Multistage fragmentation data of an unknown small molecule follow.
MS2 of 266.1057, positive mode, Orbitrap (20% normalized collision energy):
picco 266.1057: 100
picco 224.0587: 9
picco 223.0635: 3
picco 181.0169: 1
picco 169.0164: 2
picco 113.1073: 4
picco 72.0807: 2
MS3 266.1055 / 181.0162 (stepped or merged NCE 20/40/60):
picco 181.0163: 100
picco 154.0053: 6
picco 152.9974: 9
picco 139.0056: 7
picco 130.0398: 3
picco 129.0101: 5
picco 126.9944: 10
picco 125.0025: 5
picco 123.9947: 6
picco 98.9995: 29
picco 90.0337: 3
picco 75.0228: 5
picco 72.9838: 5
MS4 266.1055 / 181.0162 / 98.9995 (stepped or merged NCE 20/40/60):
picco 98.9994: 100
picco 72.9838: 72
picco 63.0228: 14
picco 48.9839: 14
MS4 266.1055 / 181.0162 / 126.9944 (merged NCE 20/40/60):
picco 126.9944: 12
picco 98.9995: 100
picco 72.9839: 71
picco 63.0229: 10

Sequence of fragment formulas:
C13H17ClN3O+, minus C5H11N gives C8H6ClN2O+, minus C2H2N2 gives C6H4ClO+
- How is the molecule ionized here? [M+H]+
- Formula: C13H16ClN3O
- Write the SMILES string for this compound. CC1CCN(c2nc3cc(Cl)ccc3o2)CCN1
